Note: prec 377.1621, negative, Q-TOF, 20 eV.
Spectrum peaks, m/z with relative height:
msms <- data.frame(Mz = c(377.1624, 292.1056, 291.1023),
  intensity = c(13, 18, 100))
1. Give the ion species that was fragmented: [M-H]-
2. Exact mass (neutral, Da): 378.1692
3. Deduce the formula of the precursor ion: C21H21N4O3-
4. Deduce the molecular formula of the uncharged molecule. C21H22N4O3
5. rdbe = 13
6. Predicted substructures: amide; benzene ring
7. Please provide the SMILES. Cc1nc2ccc(C(=O)Nc3ccc(OCC(=O)N(C)C)cc3)cc2nc1C
